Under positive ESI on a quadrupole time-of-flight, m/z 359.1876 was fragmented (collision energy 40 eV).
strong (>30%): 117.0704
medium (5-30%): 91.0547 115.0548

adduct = [M+H]+
formula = C22H22N4O
precursor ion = C22H23N4O+
fragments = 117.0704 C9H9+; 115.0548 C9H7+; 91.0547 C7H7+
smiles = C=Cc1ccc(Cn2c(=O)n3nc(CCCC)nc3c3ccccc32)cc1
name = 2-butyl-6-[(4-ethenylphenyl)methyl]-5H,6H-[1,2,4]triazolo[1,5-c]quinazolin-5-one
